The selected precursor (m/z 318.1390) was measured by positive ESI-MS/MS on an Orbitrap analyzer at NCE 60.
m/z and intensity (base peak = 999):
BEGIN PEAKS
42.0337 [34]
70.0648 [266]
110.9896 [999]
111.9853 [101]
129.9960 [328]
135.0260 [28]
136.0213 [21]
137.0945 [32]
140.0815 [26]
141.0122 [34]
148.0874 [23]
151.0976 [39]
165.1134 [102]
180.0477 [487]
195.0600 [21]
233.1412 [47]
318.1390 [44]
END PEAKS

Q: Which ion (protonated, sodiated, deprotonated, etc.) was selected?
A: [M+H]+
Q: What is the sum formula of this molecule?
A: C15H19N5OS
Q: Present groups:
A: amide; aniline nitrogen; piperazine; thiophene
Q: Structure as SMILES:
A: CN(C)c1cc(N2CCN(C(=O)c3cccs3)CC2)cnn1
